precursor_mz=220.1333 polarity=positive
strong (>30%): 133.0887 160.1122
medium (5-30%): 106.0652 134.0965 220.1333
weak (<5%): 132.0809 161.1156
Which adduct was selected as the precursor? [M+H]+
Candidate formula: C13H17NO2
Proposed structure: CC(CC(=O)O)N1CCCc2ccccc21
MS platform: Orbitrap ID-X
CE: NCE 30
